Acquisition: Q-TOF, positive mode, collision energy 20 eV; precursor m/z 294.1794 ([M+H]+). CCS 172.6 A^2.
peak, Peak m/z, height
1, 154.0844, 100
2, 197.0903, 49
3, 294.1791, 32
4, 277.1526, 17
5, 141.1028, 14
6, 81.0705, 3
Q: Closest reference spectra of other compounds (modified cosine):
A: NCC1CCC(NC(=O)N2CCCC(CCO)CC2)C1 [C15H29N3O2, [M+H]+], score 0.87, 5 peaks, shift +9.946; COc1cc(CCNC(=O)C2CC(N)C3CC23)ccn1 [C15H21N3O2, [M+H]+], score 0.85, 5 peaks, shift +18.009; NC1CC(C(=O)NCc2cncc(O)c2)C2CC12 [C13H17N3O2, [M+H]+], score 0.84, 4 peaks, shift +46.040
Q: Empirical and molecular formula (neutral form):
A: C13H22F3N3O
Q: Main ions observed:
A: 277.1526 C13H20F3N2O+; 197.0903 C7H12F3N2O+; 154.0844 C6H11F3N+
Q: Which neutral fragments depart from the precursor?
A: H3N (ammonia) to 277.1526
Q: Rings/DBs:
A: 3
Q: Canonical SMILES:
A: CC1(CC(F)(F)F)CN(C(=O)NC2CCC(CN)C2)C1
